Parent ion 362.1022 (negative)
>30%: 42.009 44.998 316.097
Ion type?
[M+HCOO]-
What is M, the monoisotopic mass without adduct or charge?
317.1043
Which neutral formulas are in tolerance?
C15H16ClN5O (-1.1 ppm), C13H20FN3OS2 (+2.6 ppm), C12H16F5NO3 (-3.3 ppm); 28 CHNOPSFCl formulas within 5 ppm
From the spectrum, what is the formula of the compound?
C15H16ClN5O
MS2 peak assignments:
316.097 C15H15ClN5O-
Functional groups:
benzene ring; furan; aryl chloride
Q: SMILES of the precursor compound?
CCCn1nnnc1NCc1ccc(-c2ccccc2Cl)o1
MS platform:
Orbitrap ID-X
Which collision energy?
merged NCE 15/20/60
